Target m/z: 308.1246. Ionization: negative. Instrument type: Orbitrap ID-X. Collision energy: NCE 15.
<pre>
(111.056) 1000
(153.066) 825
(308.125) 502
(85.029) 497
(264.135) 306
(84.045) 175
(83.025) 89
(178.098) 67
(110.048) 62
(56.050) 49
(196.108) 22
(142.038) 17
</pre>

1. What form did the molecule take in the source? [M-H]-
2. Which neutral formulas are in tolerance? C17H24ClNS (+0.3 ppm), C14H19N3O5 (-1.9 ppm), C13H25FNO2PS (-2.9 ppm), C14H25ClFNOS (-3.4 ppm); 13 CHNOPSFCl formulas within 5 ppm
3. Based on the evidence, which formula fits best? C14H19N3O5
4. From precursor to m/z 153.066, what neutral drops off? C7H9NO3
5. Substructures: carboxylic acid, amide, morpholine
6. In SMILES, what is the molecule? CC(C)c1nc(C2CN(C(=O)C3(C(=O)O)CC3)CCO2)no1
